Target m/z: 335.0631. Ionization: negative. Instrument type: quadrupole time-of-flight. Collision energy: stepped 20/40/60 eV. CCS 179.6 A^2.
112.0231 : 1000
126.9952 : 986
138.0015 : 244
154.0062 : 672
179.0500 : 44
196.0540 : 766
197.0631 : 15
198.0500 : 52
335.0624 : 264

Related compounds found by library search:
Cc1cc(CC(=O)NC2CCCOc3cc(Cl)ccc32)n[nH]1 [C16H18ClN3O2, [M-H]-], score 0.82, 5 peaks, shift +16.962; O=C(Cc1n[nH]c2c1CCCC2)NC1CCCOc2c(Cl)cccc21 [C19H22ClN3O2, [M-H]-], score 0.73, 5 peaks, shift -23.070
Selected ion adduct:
[M-H]-
Formula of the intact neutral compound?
C16H17ClN2O2S
Peak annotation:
196.0540 C10H11ClNO-; 154.0062 C7H5ClNO-; 138.0015 C6H4NOS-; 126.9952 C6H4ClO-; 112.0231 C5H6NS-
What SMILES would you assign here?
O=C(NCc1ccsc1)NC1CCCOc2cc(Cl)ccc21
